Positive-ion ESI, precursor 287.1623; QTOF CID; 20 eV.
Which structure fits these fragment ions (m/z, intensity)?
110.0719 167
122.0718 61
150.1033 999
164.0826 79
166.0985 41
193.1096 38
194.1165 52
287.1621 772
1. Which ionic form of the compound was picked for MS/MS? [M+H]+
2. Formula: C14H18N6O
3. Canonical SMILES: CN(Cc1cnccn1)C1CCN(c2cnn(C)c2)C1=O
4. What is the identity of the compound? 1-(1-methyl-1H-pyrazol-4-yl)-3-{methyl[(pyrazin-2-yl)methyl]amino}pyrrolidin-2-one
